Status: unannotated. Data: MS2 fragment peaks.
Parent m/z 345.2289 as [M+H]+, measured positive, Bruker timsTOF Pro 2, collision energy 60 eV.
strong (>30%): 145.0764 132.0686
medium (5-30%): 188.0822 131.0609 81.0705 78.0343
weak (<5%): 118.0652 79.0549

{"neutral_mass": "344.2212", "precursor_ion": "C19H29N4O2+", "fragments": "188.0822 C10H10N3O+; 145.0764 C9H9N2+; 132.0686 C8H8N2+; 81.0705 C6H9+; 78.0343 C5H4N+", "formula": "C19H28N4O2", "rdbe": "8", "groups": "alcohol, urea, pyridine, pyrrolidine, imidazole", "smiles": "CC(C)CC1(CO)CCCN1C(=O)NCCc1cn2ccccc2n1"}
